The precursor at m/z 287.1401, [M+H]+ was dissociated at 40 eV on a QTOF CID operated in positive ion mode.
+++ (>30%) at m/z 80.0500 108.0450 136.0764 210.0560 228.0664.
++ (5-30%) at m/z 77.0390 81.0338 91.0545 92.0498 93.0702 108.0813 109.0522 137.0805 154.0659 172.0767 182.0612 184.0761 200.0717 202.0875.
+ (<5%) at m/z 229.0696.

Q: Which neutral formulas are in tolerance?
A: C13H19FN2O4 (-0.2 ppm), C11H21F3N2OS (+0.5 ppm), C16H18N2O3 (+3.8 ppm); 31 CHNOPSFCl formulas within 10 ppm
Q: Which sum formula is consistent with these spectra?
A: C16H18N2O3
Q: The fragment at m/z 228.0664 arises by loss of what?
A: C3H9N
Q: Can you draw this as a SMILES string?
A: n1c(COc2ccccc2C(=O)NC)cccc1OCC
